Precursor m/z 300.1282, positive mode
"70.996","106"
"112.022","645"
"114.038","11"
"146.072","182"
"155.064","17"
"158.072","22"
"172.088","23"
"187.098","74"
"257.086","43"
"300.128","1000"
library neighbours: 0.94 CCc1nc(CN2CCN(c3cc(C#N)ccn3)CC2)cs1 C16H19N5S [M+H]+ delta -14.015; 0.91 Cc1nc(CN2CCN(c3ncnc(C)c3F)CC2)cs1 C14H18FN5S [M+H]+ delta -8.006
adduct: [M+H]+
formula: C15H17N5S
fragments: 257.086 C13H13N4S+, 187.098 C10H11N4+, 146.072 C8H8N3+, 112.022 C5H6NS+
smiles: Cc1nc(CN2CCN(c3ncccc3C#N)CC2)cs1
instrument: Bruker timsTOF Pro 2
collision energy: 20/40/60 eV combined
ccs: 172.8
